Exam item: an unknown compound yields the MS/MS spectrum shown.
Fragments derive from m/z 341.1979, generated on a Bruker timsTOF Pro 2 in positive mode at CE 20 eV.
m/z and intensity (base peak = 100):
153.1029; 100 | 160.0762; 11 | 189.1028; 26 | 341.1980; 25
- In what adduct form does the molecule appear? [M+H]+
- Exact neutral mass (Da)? 340.1899
- Fragment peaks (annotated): 189.1028 C11H13N2O+, 160.0762 C10H10NO+, 153.1029 C8H13N2O+
- Which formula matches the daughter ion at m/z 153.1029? C8H13N2O+
- Write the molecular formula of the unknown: C19H24N4O2
- Key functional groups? lactam; secondary amine; benzene ring; pyrazole
- Canonical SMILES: Cn1nccc1C1OCCC1CNCc1ccc2c(c1)C(=O)NCC2
